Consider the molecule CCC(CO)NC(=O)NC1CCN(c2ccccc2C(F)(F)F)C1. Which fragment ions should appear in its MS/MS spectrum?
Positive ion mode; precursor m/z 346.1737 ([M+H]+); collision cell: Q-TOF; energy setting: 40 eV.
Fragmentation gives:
Mz 154.0469, intensity 37; Mz 154.0654, intensity 41; Mz 172.0381, intensity 134; Mz 174.0722, intensity 35; Mz 194.0785, intensity 167; Mz 211.1051, intensity 39;
Mz 214.0844, intensity 999, annotation C11H11F3N+; Mz 257.0907, intensity 75, annotation C12H12F3N2O+
